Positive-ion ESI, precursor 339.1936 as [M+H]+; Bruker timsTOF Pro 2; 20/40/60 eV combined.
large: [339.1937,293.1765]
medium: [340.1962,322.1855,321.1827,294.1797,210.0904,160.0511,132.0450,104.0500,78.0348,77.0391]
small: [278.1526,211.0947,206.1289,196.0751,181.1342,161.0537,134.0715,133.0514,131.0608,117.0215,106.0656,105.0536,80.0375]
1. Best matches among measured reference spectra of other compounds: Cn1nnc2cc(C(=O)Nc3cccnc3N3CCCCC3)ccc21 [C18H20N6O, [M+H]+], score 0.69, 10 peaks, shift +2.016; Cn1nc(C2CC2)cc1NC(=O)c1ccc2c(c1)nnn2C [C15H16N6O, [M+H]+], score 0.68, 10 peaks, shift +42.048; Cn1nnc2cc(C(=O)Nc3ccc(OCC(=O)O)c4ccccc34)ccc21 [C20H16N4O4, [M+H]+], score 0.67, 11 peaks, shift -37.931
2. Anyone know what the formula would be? C18H22N6O
3. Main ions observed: 321.1827 C18H21N6+, 160.0511 C8H6N3O+, 104.0500 C7H6N+, 78.0348 C5H4N+, 77.0391 C6H5+
4. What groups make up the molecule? amide; benzene ring; pyrazole
5. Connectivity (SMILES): Cn1nnc2ccc(C(=O)Nc3cc(CC4CCCCC4)n[nH]3)cc21
